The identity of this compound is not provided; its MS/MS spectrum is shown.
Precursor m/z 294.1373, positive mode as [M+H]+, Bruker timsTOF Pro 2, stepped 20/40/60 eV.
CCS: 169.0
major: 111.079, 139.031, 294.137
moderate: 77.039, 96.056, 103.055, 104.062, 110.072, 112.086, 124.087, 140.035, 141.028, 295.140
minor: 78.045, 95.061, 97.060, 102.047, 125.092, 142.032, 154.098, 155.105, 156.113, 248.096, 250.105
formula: C15H20ClN3O
smiles: Cc1ccc(CNc2c(C)c(C)nn2CCO)cc1Cl
